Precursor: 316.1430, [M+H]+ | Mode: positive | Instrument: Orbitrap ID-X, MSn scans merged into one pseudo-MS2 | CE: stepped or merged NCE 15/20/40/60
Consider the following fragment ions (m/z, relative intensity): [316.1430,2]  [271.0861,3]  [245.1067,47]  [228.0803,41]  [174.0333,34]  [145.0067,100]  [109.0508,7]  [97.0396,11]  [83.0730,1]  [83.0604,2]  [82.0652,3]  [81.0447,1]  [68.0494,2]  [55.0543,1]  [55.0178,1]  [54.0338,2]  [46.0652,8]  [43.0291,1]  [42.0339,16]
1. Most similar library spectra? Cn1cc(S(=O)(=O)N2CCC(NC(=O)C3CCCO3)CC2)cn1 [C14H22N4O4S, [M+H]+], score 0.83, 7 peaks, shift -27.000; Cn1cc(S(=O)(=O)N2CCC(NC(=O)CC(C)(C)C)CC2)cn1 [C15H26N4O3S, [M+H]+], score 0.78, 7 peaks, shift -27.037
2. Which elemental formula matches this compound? C12H21N5O3S
3. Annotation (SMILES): CCNC(=O)NC1CCN(S(=O)(=O)c2cnn(C)c2)CC1
